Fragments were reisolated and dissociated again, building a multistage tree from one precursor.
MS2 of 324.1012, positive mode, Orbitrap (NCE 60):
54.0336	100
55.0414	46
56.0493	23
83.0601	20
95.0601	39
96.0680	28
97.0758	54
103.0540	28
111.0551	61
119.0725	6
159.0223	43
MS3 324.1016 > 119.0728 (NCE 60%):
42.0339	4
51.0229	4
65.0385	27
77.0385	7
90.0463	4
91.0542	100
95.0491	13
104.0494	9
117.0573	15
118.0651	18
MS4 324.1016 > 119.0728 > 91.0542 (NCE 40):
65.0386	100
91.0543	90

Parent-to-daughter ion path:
C14H18N3O4S+ -(C6H9N2O4S)-> C8H9N+ -(CH2N)-> C7H7+
Ion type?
[M+H]+
Anyone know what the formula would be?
C14H17N3O4S
Give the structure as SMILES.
Cc1cnn(C)c1S(=O)(=O)NCC(C(=O)O)c1ccccc1
